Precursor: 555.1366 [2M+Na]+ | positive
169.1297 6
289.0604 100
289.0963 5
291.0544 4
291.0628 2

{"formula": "C12H14N2O3S", "instrument": "Bruker timsTOF Pro 2", "collision_energy": "20/40 eV combined", "ccs": "217.7"}
